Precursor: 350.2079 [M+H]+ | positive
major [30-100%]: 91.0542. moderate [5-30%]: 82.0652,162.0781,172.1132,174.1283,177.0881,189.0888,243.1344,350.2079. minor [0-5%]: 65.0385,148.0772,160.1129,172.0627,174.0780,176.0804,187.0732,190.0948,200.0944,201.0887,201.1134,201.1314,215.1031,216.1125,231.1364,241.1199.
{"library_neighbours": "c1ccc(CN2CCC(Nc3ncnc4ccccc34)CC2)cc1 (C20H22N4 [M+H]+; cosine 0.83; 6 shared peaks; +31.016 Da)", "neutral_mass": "349.2015", "formula": "C19H23N7", "rdbe": "12", "groups": "tertiary amine, benzene ring, pyrrolidine, pyrazole, pyrimidine", "name": "N4-[(1-benzylpyrrolidin-3-yl)methyl]-6-(1H-pyrazol-1-yl)pyrimidine-4,5-diamine", "smiles": "Nc1c(NCC2CCN(Cc3ccccc3)C2)ncnc1-n1cccn1", "instrument": "Bruker timsTOF Pro 2", "collision_energy": "40 eV", "ccs": "182.3"}
